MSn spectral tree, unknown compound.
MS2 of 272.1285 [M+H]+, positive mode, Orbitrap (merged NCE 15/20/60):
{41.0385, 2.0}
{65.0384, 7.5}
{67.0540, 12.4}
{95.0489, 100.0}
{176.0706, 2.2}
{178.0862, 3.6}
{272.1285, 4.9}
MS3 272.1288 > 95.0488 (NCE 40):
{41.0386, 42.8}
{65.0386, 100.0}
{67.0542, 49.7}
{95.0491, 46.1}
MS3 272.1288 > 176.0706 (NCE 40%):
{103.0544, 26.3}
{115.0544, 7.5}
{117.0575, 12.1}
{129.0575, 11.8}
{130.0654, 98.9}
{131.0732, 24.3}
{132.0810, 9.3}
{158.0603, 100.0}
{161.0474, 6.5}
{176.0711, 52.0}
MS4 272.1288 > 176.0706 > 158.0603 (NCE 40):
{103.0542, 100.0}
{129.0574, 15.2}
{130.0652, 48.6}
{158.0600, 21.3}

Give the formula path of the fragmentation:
C16H18NO3+ -(C10H11NO2)-> C6H7O+
C16H18NO3+ -(C6H8O)-> C10H10NO2+ -(H2O)-> C10H8NO+
{"formula": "C16H17NO3", "smiles": "Cc1ccoc1CN1CCc2c(cccc2C(=O)O)C1"}
